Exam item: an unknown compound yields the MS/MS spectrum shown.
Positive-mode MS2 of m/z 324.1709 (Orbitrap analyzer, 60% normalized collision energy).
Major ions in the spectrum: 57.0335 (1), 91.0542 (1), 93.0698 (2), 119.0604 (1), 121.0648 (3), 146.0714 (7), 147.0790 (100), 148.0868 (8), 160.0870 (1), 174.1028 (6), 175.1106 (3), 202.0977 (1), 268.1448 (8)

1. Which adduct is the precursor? [M+H]+
2. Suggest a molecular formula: C19H21N3O2
3. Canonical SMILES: CCC(=O)N=c1n(C)c2ccccc2n1CCOc1ccccc1
